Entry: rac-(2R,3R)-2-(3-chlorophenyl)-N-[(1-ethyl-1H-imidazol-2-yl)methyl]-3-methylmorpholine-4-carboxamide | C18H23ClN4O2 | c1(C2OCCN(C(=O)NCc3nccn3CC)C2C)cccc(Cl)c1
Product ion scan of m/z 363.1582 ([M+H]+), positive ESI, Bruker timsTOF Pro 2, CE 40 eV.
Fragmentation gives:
- +++ (>30%): 109.076 [C6H9N2+]	152.082 [C7H10N3O+]
- ++ (5-30%): 81.044 [C4H5N2+]
